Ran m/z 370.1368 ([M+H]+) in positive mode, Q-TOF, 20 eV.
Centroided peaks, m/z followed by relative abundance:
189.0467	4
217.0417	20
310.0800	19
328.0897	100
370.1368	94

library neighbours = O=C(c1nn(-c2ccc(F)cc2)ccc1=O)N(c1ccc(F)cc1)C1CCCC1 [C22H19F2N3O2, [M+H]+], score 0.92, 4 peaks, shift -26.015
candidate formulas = C20H17F2N3O2 (+1.7 ppm), C17H24ClN3O2S (+4.7 ppm), C15H23F3NO4P (-5.8 ppm), C22H24ClNS (-6.2 ppm), C17H21F2N3O2S (-7.4 ppm); 96 CHNOPSFCl formulas within 10 ppm
formula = C20H17F2N3O2
neutral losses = C3H6 (propene) to 328.0897
groups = amide; benzene ring; aryl fluoride
smiles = CC(C)N(C(=O)c1nn(-c2ccc(F)cc2)ccc1=O)c1ccc(F)cc1
name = N,1-bis(4-fluorophenyl)-4-oxo-N-(propan-2-yl)-1,4-dihydropyridazine-3-carboxamide
